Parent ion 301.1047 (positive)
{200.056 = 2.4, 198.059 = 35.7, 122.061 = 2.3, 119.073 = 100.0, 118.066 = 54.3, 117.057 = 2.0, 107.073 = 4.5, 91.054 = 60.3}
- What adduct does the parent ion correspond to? [M+H]+
- Candidate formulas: C10H21O8P (+0.1 ppm), C12H20Cl2F2N2 (+0.9 ppm), C13H20N2O2S2 (+2.7 ppm), C12H22ClFO3S (+4.0 ppm); 45 CHNOPSFCl formulas within 10 ppm
- What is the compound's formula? C13H20N2O2S2
- What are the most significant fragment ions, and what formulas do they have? 119.073 C8H9N+; 118.066 C8H8N+; 91.054 C7H7+
- How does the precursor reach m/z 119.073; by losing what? C5H12NO2S2
- Hallmark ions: 91.054 = benzyl/tropylium
- Canonical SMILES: CS(=O)(=O)Nc1cccc(CN2CCSCC2)c1C
- Chemical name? N-{2-methyl-3-[(thiomorpholin-4-yl)methyl]phenyl}methanesulfonamide
- Instrument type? Bruker timsTOF Pro 2
- Which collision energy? 40 eV
- Collision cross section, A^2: 165.5
